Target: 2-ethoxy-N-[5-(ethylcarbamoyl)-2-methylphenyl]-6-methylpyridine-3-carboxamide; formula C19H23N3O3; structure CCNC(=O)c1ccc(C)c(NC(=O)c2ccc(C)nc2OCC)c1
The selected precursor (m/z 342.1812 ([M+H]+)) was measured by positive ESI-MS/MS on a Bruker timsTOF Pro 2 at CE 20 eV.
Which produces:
mz,intensity
136.0403,32
164.0716,14
179.1188,6
269.0933,20
296.1407,15
297.1250,100
314.1523,3
342.1833,15
